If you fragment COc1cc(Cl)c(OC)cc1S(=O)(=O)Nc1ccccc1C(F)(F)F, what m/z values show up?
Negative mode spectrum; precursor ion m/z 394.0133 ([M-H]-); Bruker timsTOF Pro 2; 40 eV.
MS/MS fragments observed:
Tall, 30-100% | 300.0042
Medium, 5-30% | 88.0003	154.9901	159.0298	160.0378	170.9855	259.9921	264.0274	279.9977	298.9959	363.9655	378.9892	394.0124
Short, 0-5% | 236.0324	283.0010	315.0264
CCS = 177.0
